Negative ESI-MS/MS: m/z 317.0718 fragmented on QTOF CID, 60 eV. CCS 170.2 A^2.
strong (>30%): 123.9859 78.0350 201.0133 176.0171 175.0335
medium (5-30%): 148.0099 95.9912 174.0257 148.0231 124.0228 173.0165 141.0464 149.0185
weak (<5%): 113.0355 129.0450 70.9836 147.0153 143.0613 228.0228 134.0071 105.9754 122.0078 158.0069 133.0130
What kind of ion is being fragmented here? [M-H]-. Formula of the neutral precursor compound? C14H14N4O3S. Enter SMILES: CC(NC(=O)c1sccc1NC(=O)c1ccncc1)C(N)=O.
